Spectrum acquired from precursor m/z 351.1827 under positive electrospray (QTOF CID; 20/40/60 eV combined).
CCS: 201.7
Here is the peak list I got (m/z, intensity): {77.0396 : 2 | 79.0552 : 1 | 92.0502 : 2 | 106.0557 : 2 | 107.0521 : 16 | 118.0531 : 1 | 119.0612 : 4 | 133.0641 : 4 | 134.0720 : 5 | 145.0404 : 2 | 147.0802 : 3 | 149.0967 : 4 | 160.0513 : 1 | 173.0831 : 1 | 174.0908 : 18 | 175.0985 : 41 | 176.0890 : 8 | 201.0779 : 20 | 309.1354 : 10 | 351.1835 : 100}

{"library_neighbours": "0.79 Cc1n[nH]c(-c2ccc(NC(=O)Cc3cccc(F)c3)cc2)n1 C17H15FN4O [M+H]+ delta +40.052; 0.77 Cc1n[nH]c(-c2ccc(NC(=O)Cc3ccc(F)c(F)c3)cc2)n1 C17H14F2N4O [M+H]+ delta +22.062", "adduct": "[M+H]+", "formula": "C20H22N4O2", "fragments": "201.0779 C10H9N4O+; 175.0985 C9H11N4+; 174.0908 C11H12NO+", "diagnostic_ions": "77.0396 = phenyl", "smiles": "CCCOc1cccc(CC(=O)Nc2ccc(-c3nc(C)n[nH]3)cc2)c1"}
